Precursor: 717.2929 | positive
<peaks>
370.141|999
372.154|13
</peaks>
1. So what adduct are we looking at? [2M+Na]+
2. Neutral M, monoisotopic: 347.1521
3. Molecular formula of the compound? C22H21NO3
4. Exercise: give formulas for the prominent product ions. 370.141 C22H21NNaO3+
5. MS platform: Bruker timsTOF Pro 2
6. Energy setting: 20 eV
7. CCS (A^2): 255.3
